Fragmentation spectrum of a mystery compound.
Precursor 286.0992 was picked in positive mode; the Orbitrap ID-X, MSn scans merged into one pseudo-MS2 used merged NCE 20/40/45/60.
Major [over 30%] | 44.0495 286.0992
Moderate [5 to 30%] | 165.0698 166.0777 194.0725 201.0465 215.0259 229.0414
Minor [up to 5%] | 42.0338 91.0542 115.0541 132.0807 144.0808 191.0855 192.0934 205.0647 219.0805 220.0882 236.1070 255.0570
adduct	[M+H]+
fragments	229.0414 C14H10ClO+, 194.0725 C11H13ClN+, 166.0777 C13H10+, 165.0698 C13H9+, 44.0495 C2H6N+
formula	C17H16ClNO
groups	tertiary amine, benzene ring, pyrrolidine, aryl chloride
smiles	CN1CC2c3ccccc3Oc3ccc(Cl)cc3C2C1
name	Asenapine
